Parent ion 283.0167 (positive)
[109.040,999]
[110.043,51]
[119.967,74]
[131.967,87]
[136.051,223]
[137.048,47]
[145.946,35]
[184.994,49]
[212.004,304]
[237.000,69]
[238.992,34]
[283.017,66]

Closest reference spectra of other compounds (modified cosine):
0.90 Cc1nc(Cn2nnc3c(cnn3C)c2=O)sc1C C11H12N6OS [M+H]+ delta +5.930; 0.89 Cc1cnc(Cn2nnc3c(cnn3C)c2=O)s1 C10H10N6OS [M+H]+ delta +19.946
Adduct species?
[M+H]+
So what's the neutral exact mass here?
282.0091
Write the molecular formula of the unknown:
C9H7ClN6OS
For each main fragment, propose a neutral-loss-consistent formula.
238.992 C7H4ClN6S+; 131.967 C4H3ClNS+; 119.967 C3H3ClNS+
Notes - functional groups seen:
pyrazole; thiazole; aryl chloride
Putative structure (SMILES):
Cn1ncc2c(=O)n(Cc3ncc(Cl)s3)nnc21
MS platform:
Bruker timsTOF Pro 2
Collision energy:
20 eV
